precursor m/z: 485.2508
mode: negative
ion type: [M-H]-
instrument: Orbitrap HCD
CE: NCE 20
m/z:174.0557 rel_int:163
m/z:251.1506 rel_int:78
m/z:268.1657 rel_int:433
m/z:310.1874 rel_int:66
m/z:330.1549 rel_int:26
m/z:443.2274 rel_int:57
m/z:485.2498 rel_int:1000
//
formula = C24H34N6O5
smiles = CC(=O)NC(CC(C)C)C(=O)NC(CCCN=C(N)N)C(=O)Nc1ccc2c(C)cc(=O)oc2c1
name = Ac-Leu-Arg-AMC
